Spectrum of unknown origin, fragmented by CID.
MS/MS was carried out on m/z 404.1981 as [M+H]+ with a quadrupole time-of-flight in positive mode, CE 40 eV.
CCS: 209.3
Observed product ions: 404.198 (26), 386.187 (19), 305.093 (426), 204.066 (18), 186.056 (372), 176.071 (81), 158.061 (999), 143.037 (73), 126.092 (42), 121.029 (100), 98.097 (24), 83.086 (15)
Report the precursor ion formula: C24H26N3O3+. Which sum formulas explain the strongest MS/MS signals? 305.093 C18H13N2O3+; 186.056 C11H8NO2+; 158.061 C10H8NO+. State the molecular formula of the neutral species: C24H25N3O3. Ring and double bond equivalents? 14. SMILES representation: COc1nc(C(=O)Nc2ccc(C(=O)N3CCCCCC3)cc2)cc2ccccc12.
